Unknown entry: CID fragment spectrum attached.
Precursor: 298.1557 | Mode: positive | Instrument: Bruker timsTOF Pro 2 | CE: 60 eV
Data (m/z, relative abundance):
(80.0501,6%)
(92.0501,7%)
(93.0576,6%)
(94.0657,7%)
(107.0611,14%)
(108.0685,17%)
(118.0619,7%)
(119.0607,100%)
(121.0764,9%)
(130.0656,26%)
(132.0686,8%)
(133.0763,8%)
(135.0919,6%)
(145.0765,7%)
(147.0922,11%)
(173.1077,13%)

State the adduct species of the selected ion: [M+H]+. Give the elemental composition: C17H19N3O2. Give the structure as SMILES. OC1CCN(c2ccccc2NCc2ccc(C#N)o2)CC1.
